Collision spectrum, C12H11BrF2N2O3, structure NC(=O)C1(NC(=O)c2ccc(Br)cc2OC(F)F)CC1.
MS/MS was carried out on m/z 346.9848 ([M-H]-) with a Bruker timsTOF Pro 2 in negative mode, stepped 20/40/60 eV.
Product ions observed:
78.9188 <0.101>
195.9394 <0.075>
278.9762 <0.168>
296.9871 <1.000>
297.9963 <0.038>
Collision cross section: 171.5
